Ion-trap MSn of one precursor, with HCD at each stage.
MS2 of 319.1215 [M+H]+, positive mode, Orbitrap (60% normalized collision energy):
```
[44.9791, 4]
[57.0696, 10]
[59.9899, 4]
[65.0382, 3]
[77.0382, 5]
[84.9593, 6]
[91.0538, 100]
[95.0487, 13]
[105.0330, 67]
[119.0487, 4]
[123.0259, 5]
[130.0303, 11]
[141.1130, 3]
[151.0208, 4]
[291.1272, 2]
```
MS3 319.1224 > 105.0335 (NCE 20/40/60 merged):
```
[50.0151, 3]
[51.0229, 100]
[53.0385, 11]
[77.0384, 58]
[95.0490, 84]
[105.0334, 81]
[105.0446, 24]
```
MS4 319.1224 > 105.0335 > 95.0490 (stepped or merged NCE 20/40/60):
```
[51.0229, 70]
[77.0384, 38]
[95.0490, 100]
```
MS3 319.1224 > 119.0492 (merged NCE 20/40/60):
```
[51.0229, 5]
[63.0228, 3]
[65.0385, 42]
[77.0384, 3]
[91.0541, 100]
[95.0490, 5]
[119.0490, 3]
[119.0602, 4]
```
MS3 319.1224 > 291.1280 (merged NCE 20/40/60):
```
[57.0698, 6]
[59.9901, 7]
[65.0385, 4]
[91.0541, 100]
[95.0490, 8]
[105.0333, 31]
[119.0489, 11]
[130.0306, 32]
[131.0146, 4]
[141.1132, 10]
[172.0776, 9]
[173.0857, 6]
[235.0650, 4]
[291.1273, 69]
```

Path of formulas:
C15H19N4O2S+ -(C8H14N4OS)-> C7H5O+
C15H19N4O2S+ -(C7H12N4OS)-> C8H7O+
C15H19N4O2S+ -(CO)-> C14H19N4OS+
What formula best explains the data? C15H18N4O2S. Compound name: 4-amino-6-tert-butyl-3-[(2-oxo-2-phenylethyl)sulfanyl]-1,2,4-triazin-5(4H)-one. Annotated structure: CC(C)(C)c1nnc(SCC(=O)c2ccccc2)n(N)c1=O.
